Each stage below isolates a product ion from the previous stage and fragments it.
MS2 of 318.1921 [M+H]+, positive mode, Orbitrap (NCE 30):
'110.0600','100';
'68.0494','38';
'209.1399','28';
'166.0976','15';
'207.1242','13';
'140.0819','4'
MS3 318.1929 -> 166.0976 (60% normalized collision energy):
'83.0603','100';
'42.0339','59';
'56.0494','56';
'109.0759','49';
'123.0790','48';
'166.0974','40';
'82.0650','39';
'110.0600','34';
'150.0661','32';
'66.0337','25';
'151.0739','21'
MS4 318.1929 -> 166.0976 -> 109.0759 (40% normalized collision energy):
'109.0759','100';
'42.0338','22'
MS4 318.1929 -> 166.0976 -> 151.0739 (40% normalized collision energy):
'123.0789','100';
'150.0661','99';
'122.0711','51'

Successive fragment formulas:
C16H24N5O2+ -(C8H12N2O)-> C8H12N3O+ -(C2H3NO)-> C6H9N2+
C16H24N5O2+ -(C8H12N2O)-> C8H12N3O+ -(CH3)-> C7H9N3O+
Which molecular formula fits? C16H23N5O2. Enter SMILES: COc1cc(C)nc(N2CCN(Cc3c(C)noc3C)CC2)n1.
